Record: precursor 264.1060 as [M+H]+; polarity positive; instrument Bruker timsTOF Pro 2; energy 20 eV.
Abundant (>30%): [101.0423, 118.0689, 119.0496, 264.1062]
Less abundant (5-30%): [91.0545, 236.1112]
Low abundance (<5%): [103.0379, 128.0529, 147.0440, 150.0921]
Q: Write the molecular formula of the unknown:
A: C14H17NO2S
Q: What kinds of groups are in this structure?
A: amide; thioether; benzene ring
Q: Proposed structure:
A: O=C(NCC1CCSC1)C1Cc2ccccc2O1
